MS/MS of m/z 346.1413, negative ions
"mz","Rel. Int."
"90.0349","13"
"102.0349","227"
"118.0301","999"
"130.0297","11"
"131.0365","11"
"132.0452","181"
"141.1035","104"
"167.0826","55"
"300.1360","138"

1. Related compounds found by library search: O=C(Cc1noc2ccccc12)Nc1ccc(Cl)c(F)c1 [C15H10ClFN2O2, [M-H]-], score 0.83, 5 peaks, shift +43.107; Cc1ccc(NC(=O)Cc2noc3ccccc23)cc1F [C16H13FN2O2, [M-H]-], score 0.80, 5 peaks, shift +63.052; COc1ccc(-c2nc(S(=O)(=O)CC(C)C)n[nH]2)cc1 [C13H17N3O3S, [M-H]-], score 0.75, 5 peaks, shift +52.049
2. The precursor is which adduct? [M+HCOO]-
3. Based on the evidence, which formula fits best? C16H19N3O3
4. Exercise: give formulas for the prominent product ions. 132.0452 C8H6NO-; 118.0301 C7H4NO-; 102.0349 C7H4N-
5. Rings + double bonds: 9
6. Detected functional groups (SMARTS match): amide, nitrile, benzene ring, piperidine
7. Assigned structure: CC1CCC(C(N)=O)CN1C(=O)COc1ccc(C#N)cc1
8. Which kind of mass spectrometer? Bruker timsTOF Pro 2
9. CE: stepped 20/40/60 eV
10. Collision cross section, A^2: 183.2
